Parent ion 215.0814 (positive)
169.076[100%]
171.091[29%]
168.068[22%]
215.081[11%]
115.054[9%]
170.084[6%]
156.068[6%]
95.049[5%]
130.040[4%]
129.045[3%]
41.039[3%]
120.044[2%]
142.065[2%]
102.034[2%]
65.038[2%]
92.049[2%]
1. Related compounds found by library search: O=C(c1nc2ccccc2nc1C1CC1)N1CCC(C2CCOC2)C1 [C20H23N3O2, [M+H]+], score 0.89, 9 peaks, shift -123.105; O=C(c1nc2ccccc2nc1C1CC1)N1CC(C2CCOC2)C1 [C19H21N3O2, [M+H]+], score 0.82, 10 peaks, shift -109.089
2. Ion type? [M+H]+
3. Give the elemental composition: C12H10N2O2
4. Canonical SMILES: O=C(O)c1nc2ccccc2nc1C1CC1
5. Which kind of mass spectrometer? Orbitrap ID-X
6. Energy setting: merged NCE 20/30/60
